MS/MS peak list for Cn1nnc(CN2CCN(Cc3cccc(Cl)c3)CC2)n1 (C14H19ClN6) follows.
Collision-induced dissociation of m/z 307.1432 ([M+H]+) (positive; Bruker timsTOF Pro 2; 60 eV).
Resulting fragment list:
125.016 (int. 100) [C7H6Cl+];
89.040 (int. 10) [C7H5+];
99.001 (int. 5);
144.081 (int. 4) [C10H10N+];
98.084 (int. 3) [C5H10N2+];
103.055 (int. 3) [C8H7+];
145.089 (int. 2) [C10H11N+]
